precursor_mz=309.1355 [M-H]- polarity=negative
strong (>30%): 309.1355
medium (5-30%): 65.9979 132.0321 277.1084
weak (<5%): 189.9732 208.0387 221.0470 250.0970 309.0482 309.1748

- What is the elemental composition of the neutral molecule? C17H18N4O2
- Formula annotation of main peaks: 277.1084 C16H13N4O-, 65.9979 C3NO-
- Which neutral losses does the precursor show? CH4O (methanol) to 277.1084
- What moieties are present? ester; methoxy; nitrile; benzene ring; piperidine
- Compound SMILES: COC(=O)C(C#N)c1nc2ccccc2nc1N1CCCCC1
- Instrument: Orbitrap ID-X
- Which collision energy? merged NCE 20/45/60
